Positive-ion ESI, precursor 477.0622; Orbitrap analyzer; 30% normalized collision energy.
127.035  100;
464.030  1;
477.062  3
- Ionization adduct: [M+H]+
- Which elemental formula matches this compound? C22H19BrF2N2O3
- What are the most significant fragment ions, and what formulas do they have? 127.035 C7H5F2+
- Unsaturation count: 13
- Is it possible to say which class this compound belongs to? Benzoic acids and derivatives
- What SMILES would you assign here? CNC(=O)c1ccc(C)c(-n2c(C)cc(OCc3ccc(F)cc3F)c(Br)c2=O)c1
